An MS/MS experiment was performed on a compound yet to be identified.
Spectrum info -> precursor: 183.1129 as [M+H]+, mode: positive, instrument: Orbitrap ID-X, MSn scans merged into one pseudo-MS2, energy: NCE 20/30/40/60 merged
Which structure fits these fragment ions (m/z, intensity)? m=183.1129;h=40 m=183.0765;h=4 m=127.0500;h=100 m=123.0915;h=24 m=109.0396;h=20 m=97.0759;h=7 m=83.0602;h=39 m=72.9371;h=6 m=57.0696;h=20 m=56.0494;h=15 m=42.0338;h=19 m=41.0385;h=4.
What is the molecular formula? C9H14N2O2. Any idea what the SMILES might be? CCC(C)n1ncc(C(=O)O)c1C.
